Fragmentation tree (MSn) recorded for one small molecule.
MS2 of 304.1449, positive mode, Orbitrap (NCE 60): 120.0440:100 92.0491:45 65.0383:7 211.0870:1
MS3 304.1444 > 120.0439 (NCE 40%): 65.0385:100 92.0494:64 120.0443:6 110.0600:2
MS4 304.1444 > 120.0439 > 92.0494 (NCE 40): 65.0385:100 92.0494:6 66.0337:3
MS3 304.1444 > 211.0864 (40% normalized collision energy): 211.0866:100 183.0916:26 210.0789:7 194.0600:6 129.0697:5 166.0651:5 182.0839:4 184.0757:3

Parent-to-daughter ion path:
C19H18N3O+ -(C12H12N2)-> C7H6NO+ -(CO)-> C6H6N+
C19H18N3O+ -(C6H7N)-> C13H11N2O+
{"adduct": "[M+H]+", "formula": "C19H17N3O", "smiles": "Nc1ccccc1C(=O)Nc1ccc(Nc2ccccc2)cc1"}
